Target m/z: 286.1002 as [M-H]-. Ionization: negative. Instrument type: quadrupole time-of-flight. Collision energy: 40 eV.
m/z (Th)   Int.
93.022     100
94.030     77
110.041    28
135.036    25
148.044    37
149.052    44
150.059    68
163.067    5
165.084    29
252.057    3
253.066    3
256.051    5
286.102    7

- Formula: C15H14FN3O2
- Elemental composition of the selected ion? C15H13FN3O2-
- Product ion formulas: 150.059 C8H7FN2-; 94.030 C5H4NO-; 93.022 C5H3NO-
- Predicted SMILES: CN1CCN(C(=O)c2ncccc2O)c2ccc(F)cc21
